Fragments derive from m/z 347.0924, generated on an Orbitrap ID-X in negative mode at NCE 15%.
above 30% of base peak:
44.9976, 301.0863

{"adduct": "[M+HCOO]-", "neutral_mass": "302.0934", "candidate_formulas": "C12H16ClFN4O2 (-1.3 ppm), C9H19FN2O6S (-1.9 ppm), C15H15ClN4O (+2.5 ppm); 30 CHNOPSFCl formulas within 5 ppm", "formula": "C15H15ClN4O", "fragments": "301.0863 C15H14ClN4O-", "neutral_losses": "CH2O2 (formic acid from the adduct) to 301.0863", "smiles": "n1[nH]c(C)nc1NCc1ccc(-c2cccc(Cl)c2C)o1"}
